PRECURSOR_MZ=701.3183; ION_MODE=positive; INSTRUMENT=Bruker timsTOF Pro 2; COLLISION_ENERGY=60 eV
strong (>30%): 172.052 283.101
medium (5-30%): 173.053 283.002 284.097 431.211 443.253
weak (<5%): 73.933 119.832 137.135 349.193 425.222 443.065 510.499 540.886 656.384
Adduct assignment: [2M+H]+. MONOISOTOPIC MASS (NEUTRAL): 350.1543. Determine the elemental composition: C20H19FN4O. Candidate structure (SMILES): O=C(c1ncn(-c2ccccc2)n1)N(c1cccc(F)c1)C1CCCC1.
